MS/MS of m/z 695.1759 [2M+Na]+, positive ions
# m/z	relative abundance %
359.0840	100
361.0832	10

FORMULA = C16H17FN2O3S
PRECURSOR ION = C32H34F2N4NaO6S2+
INSTRUMENT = Bruker timsTOF Pro 2
COLLISION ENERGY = 40 eV
CCS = 243.9
